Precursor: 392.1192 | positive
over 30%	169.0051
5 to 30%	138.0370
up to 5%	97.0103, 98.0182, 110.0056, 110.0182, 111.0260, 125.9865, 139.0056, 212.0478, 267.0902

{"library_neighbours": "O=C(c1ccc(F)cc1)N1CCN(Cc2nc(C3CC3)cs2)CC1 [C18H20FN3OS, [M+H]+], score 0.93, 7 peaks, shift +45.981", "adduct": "[M+H]+", "formula": "C19H22ClN3O2S", "groups": "amide, methoxy, tertiary amine, benzene ring, piperazine, thiazole, aryl chloride", "smiles": "COc1ccc(Cl)cc1C(=O)N1CCN(Cc2nc(C3CC3)cs2)CC1", "instrument": "Orbitrap ID-X", "collision_energy": "60% (normalized)"}
